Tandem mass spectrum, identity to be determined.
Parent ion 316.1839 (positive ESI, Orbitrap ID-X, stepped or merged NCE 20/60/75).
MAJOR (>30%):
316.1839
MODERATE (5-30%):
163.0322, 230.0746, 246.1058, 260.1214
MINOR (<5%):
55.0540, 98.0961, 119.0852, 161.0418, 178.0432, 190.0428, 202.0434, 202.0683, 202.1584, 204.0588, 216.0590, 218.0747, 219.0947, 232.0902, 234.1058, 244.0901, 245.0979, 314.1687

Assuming [M+H]+, subtracting the adduct gives 316.1839 - 1.0073 = 315.1766 Da for the neutral.
Elemental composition C18H25N3S (-0.9 ppm, RDBE 8), picked from 12 formulas within 5 ppm.
Here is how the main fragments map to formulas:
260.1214 C14H18N3S+, loss of C4H8
246.1058 C13H16N3S+, loss of C5H10
244.0901 C13H14N3S+, loss of C5H12
230.0746 C12H12N3S+, loss of C6H14
216.0590 C11H10N3S+, loss of C7H16
163.0322 C8H7N2S+, loss of C10H19N
55.0540 C4H7+, loss of C14H19N3S
In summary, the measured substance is CCC1CCc2c(sc3ncnc(N4CCC(C)CC4)c23)C1, of composition C18H25N3S.
